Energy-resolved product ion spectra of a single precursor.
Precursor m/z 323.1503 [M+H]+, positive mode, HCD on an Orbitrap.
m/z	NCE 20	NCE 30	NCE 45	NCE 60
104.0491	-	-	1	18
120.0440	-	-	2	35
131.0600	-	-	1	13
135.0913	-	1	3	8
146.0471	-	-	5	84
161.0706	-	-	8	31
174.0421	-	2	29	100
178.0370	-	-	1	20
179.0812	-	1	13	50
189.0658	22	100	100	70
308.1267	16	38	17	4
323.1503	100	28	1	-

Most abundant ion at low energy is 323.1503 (C18H19N4O2+); at high energy it is 174.0421 (C9H6N2O2+).
Major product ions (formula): 308.1267 C17H16N4O2+, 189.0658 C10H9N2O2+, 174.0421 C9H6N2O2+, 161.0706 C9H9N2O+, 146.0471 C8H6N2O+, 131.0600 C8H7N2+, 104.0491 C7H6N+. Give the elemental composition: C18H18N4O2. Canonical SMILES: COc1c2ccc(C(=O)N3CCCc4cnccc43)cc2nn1C.
